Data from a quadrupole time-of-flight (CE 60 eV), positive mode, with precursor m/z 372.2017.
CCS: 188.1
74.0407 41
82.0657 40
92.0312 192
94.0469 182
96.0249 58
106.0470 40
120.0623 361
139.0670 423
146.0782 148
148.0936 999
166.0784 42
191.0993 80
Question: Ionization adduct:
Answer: [M+H]+
Question: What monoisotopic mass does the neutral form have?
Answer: 371.1933
Question: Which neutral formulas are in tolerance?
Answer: C14H25F4N5O2 (0.0 ppm), C18H29NO7 (+0.1 ppm), C17H24F3N5O (+3.0 ppm), C19H25N5O3 (-3.5 ppm); 48 CHNOPSFCl formulas within 10 ppm
Question: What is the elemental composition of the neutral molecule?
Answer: C17H24F3N5O
Question: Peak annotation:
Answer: 148.0936 C7H12F2N+, 139.0670 C7H8FN2+, 120.0623 C5H8F2N+
Question: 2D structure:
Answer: C(=O)(NCC1CCCN1CC(F)F)N1CCN(c2ncccc2F)CC1
